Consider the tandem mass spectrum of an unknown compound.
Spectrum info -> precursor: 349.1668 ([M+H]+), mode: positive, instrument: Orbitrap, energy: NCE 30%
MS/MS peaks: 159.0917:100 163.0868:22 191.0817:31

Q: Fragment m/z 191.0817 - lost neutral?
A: C10H10N2
Q: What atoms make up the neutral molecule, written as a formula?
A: C20H20N4O2
Q: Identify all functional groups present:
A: amide, benzene ring, pyridine
Q: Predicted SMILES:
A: Cc1cc(NC(=O)C(C)n2nc3c(cc2=O)CCC3)c2ccccc2n1
